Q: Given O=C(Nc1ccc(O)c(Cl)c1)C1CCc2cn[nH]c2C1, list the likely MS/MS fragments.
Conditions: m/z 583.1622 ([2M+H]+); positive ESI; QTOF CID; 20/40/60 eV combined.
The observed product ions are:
292.0854 100 C14H15ClN3O2+
121.0767 70 C7H9N2+
149.0713 8 C8H9N2O+
274.0749 4 C14H13ClN3O+
